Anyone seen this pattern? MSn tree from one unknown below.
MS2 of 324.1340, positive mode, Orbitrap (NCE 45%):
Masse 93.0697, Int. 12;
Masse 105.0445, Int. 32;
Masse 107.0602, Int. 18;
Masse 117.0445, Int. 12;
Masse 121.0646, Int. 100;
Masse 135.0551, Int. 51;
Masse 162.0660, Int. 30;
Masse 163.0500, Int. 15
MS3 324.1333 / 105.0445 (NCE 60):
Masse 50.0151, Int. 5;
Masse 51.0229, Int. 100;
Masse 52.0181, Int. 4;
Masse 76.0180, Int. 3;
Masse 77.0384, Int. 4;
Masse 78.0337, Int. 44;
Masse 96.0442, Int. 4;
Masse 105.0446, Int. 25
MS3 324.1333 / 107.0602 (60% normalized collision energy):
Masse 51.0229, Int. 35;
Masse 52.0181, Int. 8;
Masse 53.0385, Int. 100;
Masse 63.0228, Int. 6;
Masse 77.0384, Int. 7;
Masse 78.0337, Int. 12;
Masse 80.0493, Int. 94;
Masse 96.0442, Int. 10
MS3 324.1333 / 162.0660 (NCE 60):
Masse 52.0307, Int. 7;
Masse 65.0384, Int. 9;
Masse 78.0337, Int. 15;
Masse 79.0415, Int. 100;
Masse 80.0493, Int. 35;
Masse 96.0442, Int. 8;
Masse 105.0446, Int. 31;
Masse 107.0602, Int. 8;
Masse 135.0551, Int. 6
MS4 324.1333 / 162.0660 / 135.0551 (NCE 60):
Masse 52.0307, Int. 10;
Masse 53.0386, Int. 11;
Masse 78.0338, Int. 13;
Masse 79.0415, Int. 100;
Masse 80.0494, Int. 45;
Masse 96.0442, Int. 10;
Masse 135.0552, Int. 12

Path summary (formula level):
C18H18N3O3+, minus C12H13NO3 gives C6H5N2+
C18H18N3O3+, minus C10H10O2 gives C8H8N3O+, minus CHN gives C7H7N2O+
Adduct: [M+H]+
Formula: C18H17N3O3
Smiles: n1cccc(-c2cc(NC(=O)CCc3ccccc3OC)on2)c1
Name: 3-(2-METHOXYPHENYL)-N-[3-(PYRIDIN-3-YL)-1,2-OXAZOL-5-YL]PROPANAMIDE
